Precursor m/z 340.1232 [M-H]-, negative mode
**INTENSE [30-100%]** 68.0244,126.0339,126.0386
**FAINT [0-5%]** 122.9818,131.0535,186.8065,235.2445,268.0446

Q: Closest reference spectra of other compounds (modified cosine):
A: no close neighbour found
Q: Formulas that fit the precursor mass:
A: C16H21ClFN3O2 (-0.5 ppm), C17H19N5OS (-1.6 ppm), C14H20FN5O2S (-5.0 ppm), C11H21F2N5O3S (-8.3 ppm), C12H16F5N5O (+8.7 ppm); 53 CHNOPSFCl formulas within 10 ppm
Q: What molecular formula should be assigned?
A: C17H19N5OS
Q: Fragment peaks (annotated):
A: 126.0386 C6H8NS-, 126.0339 C9H4N-, 68.0244 C2H2N3-
Q: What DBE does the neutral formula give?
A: 11
Q: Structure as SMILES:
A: CCCc1ncc(C(=O)NCc2ccccc2Cn2cncn2)s1
Q: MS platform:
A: Bruker timsTOF Pro 2
Q: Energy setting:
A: 40 eV
Q: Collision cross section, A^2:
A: 209.2
